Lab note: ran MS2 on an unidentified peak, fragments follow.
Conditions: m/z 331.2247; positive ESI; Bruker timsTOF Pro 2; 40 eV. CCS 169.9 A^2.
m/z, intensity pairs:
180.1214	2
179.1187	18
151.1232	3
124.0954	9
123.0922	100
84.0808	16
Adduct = [M+H]+
Formula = C17H26N6O
Smiles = Cc1nn(C)c(C)c1CC(C)C(=O)N1CCCC(n2cncn2)C1
Name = 2-methyl-1-[3-(1H-1,2,4-triazol-1-yl)piperidin-1-yl]-3-(1,3,5-trimethyl-1H-pyrazol-4-yl)propan-1-one
